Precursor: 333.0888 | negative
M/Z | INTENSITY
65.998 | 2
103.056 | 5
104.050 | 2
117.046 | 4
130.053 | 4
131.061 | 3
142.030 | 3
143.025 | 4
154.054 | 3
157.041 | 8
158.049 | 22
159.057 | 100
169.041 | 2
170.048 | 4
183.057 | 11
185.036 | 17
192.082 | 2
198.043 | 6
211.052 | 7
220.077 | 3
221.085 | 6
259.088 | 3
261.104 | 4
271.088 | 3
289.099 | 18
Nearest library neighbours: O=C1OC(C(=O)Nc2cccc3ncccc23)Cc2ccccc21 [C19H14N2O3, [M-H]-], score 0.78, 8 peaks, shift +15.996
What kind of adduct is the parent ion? [M-H]-
How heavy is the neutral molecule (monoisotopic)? 334.0954
Candidate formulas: C20H10N6 (-1.8 ppm), C19H14N2O4 (+2.2 ppm), C10H19N6O3PS (-4.8 ppm); 90 CHNOPSFCl formulas within 10 ppm
Predicted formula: C19H14N2O4
Neutral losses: CO2 (carbon dioxide) to 289.099
Output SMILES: O=C1OC(C(=O)Nc2cccc(-c3cnco3)c2)Cc2ccccc21
Instrument: Bruker timsTOF Pro 2
CE: 40 eV
Collision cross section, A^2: 179.6
